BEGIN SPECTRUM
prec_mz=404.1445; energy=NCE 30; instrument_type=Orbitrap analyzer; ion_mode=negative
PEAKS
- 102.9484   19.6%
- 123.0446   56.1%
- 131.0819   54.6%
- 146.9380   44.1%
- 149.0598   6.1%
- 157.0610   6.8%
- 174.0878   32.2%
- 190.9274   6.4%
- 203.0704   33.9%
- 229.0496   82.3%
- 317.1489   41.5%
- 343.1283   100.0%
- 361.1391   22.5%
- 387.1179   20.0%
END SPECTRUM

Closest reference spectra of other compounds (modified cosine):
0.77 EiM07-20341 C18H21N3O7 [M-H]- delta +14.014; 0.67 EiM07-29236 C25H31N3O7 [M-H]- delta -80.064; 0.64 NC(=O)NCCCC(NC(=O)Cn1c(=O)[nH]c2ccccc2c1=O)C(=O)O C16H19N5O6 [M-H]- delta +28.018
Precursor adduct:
[M-H]-
Formulas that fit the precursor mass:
C18H26F3N3S2 (-0.6 ppm), C12H26ClF2N7O2S (-1.9 ppm), C19H23N3O7 (-4.5 ppm); 65 CHNOPSFCl formulas within 5 ppm
Formula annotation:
C19H23N3O7
Which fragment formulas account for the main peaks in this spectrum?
343.1283 C18H19N2O5-; 229.0496 C13H9O4-; 131.0819 C5H11N2O2-
Assigned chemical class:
Amino acids, peptides, and analogues
Proposed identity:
EiM07-28518
Predicted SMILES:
Cc1cc(O)c2c(C)c(CC(=O)NC(CCCNC(N)=O)C(=O)O)c(=O)oc2c1
